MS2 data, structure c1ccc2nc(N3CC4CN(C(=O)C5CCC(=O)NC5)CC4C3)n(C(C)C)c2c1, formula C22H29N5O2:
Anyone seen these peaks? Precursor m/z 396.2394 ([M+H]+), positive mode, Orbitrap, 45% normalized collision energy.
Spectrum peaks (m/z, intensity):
[(229.1442 32%) = C13H17N4+, (271.1916 5%) = C16H23N4+, (297.1705 4%) = C17H21N4O+, (325.1656 36%) = C18H21N4O2+, (337.1645 5%) = C19H21N4O2+, (354.1916 100%) = C19H24N5O2+, (367.2119 6%) = C21H27N4O2+, (396.2391 30%) = C22H30N5O2+]
